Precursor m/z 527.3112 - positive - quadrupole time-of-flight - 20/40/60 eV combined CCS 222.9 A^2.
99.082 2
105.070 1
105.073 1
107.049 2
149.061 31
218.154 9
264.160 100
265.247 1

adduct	[2M+H]+
formula	C15H21NO3
rdbe	6
smiles	CC(C)(C)CC(=O)NCc1ccc(CC(=O)O)cc1
